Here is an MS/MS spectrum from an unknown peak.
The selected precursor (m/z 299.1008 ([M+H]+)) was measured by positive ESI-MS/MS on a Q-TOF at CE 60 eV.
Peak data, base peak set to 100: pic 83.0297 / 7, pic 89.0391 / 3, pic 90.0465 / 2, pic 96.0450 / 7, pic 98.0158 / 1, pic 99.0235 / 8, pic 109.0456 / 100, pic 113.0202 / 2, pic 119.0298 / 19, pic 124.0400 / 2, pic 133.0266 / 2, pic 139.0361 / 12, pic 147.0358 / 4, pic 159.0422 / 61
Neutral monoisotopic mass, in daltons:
298.0929
Assigned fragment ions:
159.0422 C8H6F3+, 89.0391 C7H5+
The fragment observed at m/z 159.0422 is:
C8H6F3+
Top-ranked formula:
C14H13F3N2O2
SMILES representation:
CCc1nc(C(=O)NCc2cccc(C(F)(F)F)c2)co1
